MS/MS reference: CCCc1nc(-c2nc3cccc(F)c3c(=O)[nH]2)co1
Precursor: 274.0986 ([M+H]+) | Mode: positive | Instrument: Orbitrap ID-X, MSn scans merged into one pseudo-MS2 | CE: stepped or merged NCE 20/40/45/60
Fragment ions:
63.023 | 8 / 82.065 | 17 [C5H8N+] / 83.029 | 5 / 100.018 | 23 / 110.040 | 6
121.032 | 4 / 138.035 | 24 / 147.035 | 18 [C8H4FN2+] / 148.019 | 11 [C8H3FNO+] / 148.030 | 7
150.035 | 7 / 165.046 | 29 [C8H6FN2O+] / 204.057 | 6 [C10H7FN3O+] / 217.065 | 33 / 246.104 | 25 [C13H13FN3O+]
274.099 | 100 [C14H13FN3O2+]
